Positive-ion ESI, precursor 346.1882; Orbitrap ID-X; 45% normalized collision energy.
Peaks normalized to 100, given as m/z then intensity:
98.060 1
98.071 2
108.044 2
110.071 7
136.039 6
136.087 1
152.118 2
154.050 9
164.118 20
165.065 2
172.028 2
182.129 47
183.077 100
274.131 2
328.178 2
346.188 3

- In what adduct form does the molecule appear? [M+H]+
- What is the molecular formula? C17H23N5O3
- Structure, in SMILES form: n1c(C2CCCOC2)cc(NC(=O)c2c(C)c(C)nn(C)c2=O)n1C
